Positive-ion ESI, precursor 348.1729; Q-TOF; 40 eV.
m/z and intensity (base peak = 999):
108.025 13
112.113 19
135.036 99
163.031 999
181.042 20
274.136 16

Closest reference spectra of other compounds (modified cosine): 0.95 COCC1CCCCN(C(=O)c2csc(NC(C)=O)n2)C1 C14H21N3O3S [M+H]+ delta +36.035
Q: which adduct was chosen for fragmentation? [M+H]+
Molecule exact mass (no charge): 347.1645
Which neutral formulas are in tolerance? C18H22FN3O3 (+3.2 ppm), C15H26ClF4NO (+5.0 ppm), C11H25N9S2 (-5.2 ppm), C14H28ClF2NO4 (-5.4 ppm); 51 CHNOPSFCl formulas within 10 ppm
Neutral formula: C18H22FN3O3
Best-matching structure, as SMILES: CCOC(=O)C1(C(C)C)CCN(C(=O)c2cc(F)cc3[nH]cnc23)C1
Q: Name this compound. ethyl 1-(6-fluoro-1H-1,3-benzodiazole-4-carbonyl)-3-(propan-2-yl)pyrrolidine-3-carboxylate
